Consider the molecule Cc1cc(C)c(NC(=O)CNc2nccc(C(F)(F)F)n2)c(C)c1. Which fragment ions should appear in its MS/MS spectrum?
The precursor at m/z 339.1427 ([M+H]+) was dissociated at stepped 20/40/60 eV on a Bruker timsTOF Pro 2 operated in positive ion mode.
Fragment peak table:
(102.016, 6%) (129.027, 9%) (136.113, 7%) (147.017, 2%)(C5H2F3N2+) (156.038, 11%) (176.044, 100%)(C6H5F3N3+) (204.038, 17%)(C7H5F3N3O+) (339.144, 3%)(C16H18F3N4O+)
Ion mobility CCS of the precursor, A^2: 179.6
